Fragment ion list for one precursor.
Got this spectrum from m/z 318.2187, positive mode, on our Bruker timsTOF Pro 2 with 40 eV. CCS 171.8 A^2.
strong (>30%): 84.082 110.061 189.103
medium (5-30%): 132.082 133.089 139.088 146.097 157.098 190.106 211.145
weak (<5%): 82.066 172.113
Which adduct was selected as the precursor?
[M+H]+
Looking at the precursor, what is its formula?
C18H28N3O2+
Which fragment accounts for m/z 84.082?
C5H10N+
Substructure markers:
84.082 = tetrahydropyridinium (piperidine type)
Determine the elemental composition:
C18H27N3O2
Q: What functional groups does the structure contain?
aniline nitrogen, urea, benzene ring, piperidine
Elucidated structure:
CN(c1ccccc1)C1CCN(C(=O)NCC2(C)COC2)CC1
Annotated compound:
4-[methyl(phenyl)amino]-N-[(3-methyloxetan-3-yl)methyl]piperidine-1-carboxamide
